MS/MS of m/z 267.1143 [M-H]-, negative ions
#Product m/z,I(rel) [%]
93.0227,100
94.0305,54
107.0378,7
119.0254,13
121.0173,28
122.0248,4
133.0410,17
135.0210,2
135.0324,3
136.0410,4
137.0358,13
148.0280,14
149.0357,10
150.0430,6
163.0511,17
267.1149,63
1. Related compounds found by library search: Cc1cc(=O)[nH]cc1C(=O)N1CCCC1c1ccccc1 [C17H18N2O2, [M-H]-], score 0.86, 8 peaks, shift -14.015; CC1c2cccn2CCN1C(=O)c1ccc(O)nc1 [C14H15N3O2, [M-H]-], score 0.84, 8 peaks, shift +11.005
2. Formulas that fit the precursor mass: C16H16N2O2 (+1.5 ppm), C10H18F2N2O4 (-7.0 ppm), C10H21ClN2O4 (+9.7 ppm); 20 CHNOPSFCl formulas within 10 ppm
3. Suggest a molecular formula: C16H16N2O2
4. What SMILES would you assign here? c1nc(C(=O)N2CCC(c3ccccc3)C2)ccc1O
5. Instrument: Bruker timsTOF Pro 2
6. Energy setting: 40 eV
7. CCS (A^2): 171.1
